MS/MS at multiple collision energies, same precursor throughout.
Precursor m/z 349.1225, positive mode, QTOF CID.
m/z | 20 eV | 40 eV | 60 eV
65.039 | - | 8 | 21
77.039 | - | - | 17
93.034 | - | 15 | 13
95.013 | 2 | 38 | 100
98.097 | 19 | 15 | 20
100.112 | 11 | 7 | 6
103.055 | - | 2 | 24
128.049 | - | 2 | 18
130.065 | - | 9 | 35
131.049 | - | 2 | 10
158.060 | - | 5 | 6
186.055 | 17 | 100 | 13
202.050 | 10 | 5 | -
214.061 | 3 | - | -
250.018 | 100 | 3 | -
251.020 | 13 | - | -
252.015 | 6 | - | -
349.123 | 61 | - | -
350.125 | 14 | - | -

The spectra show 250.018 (C11H8NO4S+) as the strongest signal at low energy, with 95.013 (C5H3O2+) taking its place at high energy.
Name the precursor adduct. [M+H]+
State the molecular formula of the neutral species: C17H20N2O4S
What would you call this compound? N-{4-[(4-methylpiperidin-1-yl)sulfonyl]phenyl}furan-2-carboxamide
Q: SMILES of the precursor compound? CC1CCN(S(=O)(=O)c2ccc(NC(=O)c3ccco3)cc2)CC1
